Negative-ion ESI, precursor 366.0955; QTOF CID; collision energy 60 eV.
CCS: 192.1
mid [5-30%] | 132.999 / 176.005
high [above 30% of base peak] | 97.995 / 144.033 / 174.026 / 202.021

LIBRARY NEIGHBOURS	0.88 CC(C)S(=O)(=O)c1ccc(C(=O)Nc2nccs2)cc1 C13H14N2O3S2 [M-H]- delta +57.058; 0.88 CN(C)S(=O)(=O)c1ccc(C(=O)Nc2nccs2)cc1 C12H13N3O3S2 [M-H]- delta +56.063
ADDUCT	[M-H]-
FORMULA	C16H21N3O3S2
FRAGMENTS	202.021 C10H6N2OS-, 97.995 C3H2N2S-
GROUPS	amide, sulfonamide, benzene ring, thiazole
SMILES	O=C(Nc1nccs1)c1ccc(S(=O)(=O)N(CCC)CCC)cc1
